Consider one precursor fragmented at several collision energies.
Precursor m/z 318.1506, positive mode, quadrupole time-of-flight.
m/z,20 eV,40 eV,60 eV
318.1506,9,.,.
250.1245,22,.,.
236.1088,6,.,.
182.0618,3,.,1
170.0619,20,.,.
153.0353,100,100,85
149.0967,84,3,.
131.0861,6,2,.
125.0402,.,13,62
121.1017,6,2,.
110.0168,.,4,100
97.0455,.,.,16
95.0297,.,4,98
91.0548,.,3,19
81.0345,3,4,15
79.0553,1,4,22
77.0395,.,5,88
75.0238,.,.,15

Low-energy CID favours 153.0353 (C8H6FO2+), whereas high-energy CID favours 110.0168 (C6H3FO+).
adduct	[M+H]+
fragments	250.1245 C14H17FNO2+; 170.0619 C8H9FNO2+; 153.0353 C8H6FO2+; 125.0402 C7H6FO+; 110.0168 C6H3FO+; 97.0455 C6H6F+; 95.0297 C6H4F+; 91.0548 C7H7+
formula	C18H20FNO3
smiles	C1CCCCC(c2ccco2)N1C(=O)c1cccc(OC)c1F
name	1-(2-fluoro-3-methoxybenzoyl)-2-(furan-2-yl)azepane
